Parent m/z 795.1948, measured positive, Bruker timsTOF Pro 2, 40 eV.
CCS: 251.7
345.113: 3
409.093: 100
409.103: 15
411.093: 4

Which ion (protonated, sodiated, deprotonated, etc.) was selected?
[2M+Na]+
Neutral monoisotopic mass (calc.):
386.1024
Neutral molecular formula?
C16H17F3N4O2S
Precursor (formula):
C32H34F6N8NaO4S2+
